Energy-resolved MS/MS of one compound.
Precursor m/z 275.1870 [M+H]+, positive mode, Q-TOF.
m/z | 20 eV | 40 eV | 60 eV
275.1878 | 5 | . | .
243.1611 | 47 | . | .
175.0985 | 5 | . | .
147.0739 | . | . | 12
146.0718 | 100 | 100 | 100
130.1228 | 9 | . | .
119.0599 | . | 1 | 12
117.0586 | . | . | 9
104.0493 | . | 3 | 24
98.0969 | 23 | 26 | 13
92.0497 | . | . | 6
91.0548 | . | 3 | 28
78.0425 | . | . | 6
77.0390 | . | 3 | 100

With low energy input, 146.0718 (C8H8N3+) is the prominent product ion; with high energy input, 77.0390 (C6H5+) is.
Question: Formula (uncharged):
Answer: C15H22N4O
Question: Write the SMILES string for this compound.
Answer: CCC(C)(CNCc1nncn1-c1ccccc1)OC
